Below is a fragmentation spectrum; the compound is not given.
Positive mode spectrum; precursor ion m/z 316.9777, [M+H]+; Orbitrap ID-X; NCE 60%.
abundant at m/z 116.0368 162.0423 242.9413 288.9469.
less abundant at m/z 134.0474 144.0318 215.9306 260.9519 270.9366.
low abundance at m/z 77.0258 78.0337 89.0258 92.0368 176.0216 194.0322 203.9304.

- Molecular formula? C10H9IN2O2
- Give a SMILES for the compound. CCOC(=O)c1cn2cc(I)ccc2n1
